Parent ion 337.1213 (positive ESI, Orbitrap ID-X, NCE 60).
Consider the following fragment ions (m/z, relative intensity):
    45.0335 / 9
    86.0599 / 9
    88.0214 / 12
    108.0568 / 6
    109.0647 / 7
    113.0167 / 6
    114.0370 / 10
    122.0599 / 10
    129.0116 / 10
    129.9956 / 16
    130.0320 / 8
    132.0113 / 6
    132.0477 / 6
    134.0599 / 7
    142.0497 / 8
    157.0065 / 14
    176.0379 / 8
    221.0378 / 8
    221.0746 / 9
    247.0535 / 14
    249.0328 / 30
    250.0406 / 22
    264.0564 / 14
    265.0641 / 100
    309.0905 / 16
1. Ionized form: [M+H]+
2. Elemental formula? C16H20N2O4S
3. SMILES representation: CCOC(=O)c1sc(=Nc2ccc(OC)cc2)n(CCO)c1C
